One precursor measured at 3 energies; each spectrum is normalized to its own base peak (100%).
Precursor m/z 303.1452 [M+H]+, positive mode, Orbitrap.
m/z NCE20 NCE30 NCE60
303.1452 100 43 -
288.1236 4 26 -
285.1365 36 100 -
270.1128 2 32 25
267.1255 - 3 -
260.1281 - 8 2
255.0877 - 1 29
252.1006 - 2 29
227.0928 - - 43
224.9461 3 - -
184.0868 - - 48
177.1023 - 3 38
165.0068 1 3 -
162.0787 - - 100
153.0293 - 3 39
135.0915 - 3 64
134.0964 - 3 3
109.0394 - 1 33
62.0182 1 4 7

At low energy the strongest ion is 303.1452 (C15H19N4O3+), but at high energy 162.0787 (C9H10N2O+) outgrows it.
Q: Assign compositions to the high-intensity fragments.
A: 288.1236 C14H16N4O3+, 285.1365 C15H17N4O2+, 270.1128 C14H14N4O2+, 255.0877 C13H11N4O2+, 252.1006 C14H12N4O+, 227.0928 C12H11N4O+, 184.0868 C11H10N3+, 177.1023 C10H13N2O+
Q: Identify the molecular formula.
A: C15H18N4O3
Q: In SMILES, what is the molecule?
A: Cc1c(NC(=O)c2c(C(=O)O)cnn2C)cccc1N(C)C
